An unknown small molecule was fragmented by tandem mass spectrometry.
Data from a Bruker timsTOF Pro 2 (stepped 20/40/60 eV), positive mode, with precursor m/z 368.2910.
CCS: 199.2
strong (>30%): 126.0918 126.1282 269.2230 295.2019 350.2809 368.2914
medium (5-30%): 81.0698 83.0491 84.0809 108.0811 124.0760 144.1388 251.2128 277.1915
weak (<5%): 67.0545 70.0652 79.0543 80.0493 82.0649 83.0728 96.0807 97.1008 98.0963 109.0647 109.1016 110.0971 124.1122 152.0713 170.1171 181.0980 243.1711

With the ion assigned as [M+H]+, the free molecule has mass 368.2910 - 1.0073 = 367.2837.
Considering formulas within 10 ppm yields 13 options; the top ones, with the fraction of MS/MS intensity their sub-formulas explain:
C20H37N3O3 +0.6 ppm, 92%
C14H38N7O2P +3.4 ppm, 65%
C13H34FN9O2 +4.8 ppm, 48%
C16H33N9O +7.9 ppm, 55%
Top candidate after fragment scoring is C20H37N3O3 at +0.6 ppm with RDBE 4.
Peak-by-peak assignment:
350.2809 C20H36N3O2+, loss of water (H2O)
295.2019 C16H27N2O3+, loss of C4H11N
277.1915 C16H25N2O2+, loss of C4H13NO
269.2230 C15H29N2O2+, loss of C5H9NO
251.2128 C15H27N2O+, loss of C5H11NO2
126.1282 C8H16N+, loss of C12H22N2O3
126.0918 C7H12NO+, loss of C13H26N2O2
The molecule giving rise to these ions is CCCC1(O)CCN(C(=O)CC2CCCN(C(=O)NCC(C)C)C2)CC1 (C20H37N3O3).
